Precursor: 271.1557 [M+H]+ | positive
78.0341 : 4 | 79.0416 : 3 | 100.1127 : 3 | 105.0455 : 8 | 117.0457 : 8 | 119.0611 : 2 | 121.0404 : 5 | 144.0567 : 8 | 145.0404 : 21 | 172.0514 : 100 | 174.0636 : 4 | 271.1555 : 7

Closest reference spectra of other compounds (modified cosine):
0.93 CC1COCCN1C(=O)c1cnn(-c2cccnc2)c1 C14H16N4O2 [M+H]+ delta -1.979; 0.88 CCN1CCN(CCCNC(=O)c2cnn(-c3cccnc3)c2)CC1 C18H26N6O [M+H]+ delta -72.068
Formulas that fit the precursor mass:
C15H18N4O (+1.3 ppm), C10H18F4N4 (+6.2 ppm), C10H24FN2O3P (-9.0 ppm); 16 CHNOPSFCl formulas within 10 ppm
Which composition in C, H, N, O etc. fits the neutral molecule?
C15H18N4O
What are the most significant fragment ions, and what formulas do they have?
172.0514 C9H6N3O+, 145.0404 C8H5N2O+, 144.0567 C8H6N3+, 121.0404 C6H5N2O+, 78.0341 C5H4N+
Proposed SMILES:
CC1CCN(C(=O)c2cnn(-c3cccnc3)c2)CC1
Instrument:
Bruker timsTOF Pro 2
Which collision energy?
40 eV
CCS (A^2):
175.3
